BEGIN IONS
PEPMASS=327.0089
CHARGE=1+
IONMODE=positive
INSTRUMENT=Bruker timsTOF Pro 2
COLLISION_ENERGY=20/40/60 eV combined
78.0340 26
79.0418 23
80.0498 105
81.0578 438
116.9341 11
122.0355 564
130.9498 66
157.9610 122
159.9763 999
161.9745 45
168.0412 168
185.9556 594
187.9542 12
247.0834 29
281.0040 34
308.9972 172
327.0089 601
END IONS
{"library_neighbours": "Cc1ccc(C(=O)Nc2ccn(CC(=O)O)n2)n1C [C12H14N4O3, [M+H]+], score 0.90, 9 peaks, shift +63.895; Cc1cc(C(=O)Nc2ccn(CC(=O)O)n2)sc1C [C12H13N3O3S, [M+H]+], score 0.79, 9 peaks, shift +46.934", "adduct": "[M+H]+", "formula": "C11H11BrN4O3", "smiles": "O=C(Nc1ccn(CC(=O)O)n1)c1cc(Br)cn1C", "name": "2-[3-(4-bromo-1-methyl-1H-pyrrole-2-amido)-1H-pyrazol-1-yl]acetic acid"}
